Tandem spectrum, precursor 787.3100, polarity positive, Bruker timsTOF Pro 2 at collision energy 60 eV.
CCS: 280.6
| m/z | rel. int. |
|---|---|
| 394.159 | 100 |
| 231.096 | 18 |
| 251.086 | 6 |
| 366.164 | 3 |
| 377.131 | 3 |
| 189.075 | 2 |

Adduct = [2M+H]+
Neutral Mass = 393.1511
Formula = C22H23N3O2S
Precursor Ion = C44H47N6O4S2+
Fragments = 394.159 C22H24N3O2S+, 366.164 C21H24N3OS+, 231.096 C13H15N2S+
Rdbe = 13
Smiles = C1C2CC3C1C(=O)NC3(C(=O)Nc1nc(-c3ccc4c(c3)CCC4)c(C)s1)C2
